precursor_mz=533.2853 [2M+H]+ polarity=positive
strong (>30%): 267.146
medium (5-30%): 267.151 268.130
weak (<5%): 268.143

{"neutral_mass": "266.1379", "formula": "C12H18N4O3", "precursor_ion": "C24H37N8O6+", "instrument": "Bruker timsTOF Pro 2", "collision_energy": "20 eV"}
